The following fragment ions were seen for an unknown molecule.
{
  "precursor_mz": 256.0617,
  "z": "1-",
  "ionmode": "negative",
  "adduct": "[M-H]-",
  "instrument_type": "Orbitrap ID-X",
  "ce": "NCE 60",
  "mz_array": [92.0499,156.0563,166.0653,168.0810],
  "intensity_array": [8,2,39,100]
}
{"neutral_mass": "257.0688", "fragments": "92.0499 C6H6N-", "formula": "C14H11NO4", "rdbe": "10", "groups": "carboxylic acid; aniline nitrogen; benzene ring", "name": "4,4'-Iminodibenzoic acid", "smiles": "O=C(O)c1ccc(Nc2ccc(C(=O)O)cc2)cc1"}
